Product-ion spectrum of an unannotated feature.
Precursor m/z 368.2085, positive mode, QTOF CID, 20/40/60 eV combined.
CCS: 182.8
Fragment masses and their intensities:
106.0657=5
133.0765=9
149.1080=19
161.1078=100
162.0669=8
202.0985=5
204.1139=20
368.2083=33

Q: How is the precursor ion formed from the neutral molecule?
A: [M+H]+
Q: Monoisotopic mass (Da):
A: 367.2008
Q: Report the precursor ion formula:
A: C20H26N5O2+
Q: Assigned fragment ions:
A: 204.1139 C11H14N3O+; 161.1078 C10H13N2+; 149.1080 C9H13N2+
Q: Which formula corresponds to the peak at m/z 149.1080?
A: C9H13N2+
Q: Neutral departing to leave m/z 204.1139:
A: C9H12N2O
Q: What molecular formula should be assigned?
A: C20H25N5O2
Q: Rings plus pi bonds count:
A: 11
Q: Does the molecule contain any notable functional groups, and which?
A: aniline nitrogen; urea; pyridine; pyrrolidine
Q: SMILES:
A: c1ncccc1OC1CCN(C(=O)NCc2ccc(N3CCCC3)nc2)C1
